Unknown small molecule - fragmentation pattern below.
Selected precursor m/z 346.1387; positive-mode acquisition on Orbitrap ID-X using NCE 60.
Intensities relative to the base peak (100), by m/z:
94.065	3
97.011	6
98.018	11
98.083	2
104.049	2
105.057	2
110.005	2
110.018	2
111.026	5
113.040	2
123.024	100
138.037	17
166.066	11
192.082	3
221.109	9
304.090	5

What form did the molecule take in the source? [M+H]+. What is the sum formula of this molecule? C18H20FN3OS. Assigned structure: O=C(c1ccc(F)cc1)N1CCN(Cc2nc(C3CC3)cs2)CC1.
